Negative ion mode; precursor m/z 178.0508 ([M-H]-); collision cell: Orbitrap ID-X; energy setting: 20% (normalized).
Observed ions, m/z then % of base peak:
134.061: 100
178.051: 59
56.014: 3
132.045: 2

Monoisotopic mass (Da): 179.0582
Which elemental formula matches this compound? C9H9NO3
Which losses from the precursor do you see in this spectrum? CO2 (carbon dioxide) to 134.061
Structural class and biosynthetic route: Amino acids and Peptides / Small peptides
Detected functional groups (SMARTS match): carboxylic acid, amide, benzene ring
What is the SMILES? O=C(O)CNC(=O)c1ccccc1
Any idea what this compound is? Hippuric acid
